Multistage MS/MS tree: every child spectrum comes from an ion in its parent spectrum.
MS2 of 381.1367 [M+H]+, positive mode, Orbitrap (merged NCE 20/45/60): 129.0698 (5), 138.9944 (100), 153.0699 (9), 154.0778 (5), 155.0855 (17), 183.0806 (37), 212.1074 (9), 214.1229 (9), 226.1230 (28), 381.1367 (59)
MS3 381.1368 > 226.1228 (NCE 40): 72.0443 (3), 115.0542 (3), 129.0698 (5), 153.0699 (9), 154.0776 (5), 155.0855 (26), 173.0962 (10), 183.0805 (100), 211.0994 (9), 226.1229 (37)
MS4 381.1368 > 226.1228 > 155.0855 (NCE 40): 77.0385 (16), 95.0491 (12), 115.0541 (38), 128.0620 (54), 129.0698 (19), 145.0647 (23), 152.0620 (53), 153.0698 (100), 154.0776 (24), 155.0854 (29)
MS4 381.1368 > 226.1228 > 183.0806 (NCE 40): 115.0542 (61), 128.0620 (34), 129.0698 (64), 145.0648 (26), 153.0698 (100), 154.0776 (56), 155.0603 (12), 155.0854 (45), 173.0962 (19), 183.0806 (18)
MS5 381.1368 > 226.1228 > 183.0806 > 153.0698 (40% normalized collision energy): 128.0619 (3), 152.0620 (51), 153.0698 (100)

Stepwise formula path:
C22H22ClN2O2+ -(C7H6ClNO)-> C15H16NO+ -(C3H5NO)-> C12H11+
C22H22ClN2O2+ -(C7H6ClNO)-> C15H16NO+ -(C2H5N)-> C13H11O+ -(CH2O)-> C12H9+
FORMULA	C22H21ClN2O2
SMILES	O=C(c1ccc(Cl)cc1)N1CCC(=Cc2ccc(C3=NCCO3)cc2)CC1
